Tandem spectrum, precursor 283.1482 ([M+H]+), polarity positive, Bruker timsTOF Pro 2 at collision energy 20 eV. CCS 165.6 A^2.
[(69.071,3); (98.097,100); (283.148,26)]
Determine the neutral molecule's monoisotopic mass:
282.1402
What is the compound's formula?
C14H22N2O2S
Which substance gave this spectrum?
2-ethyl-N-(3-methylpiperidin-4-yl)benzene-1-sulfonamide
SMILES:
CCc1ccccc1S(=O)(=O)NC1CCNCC1C
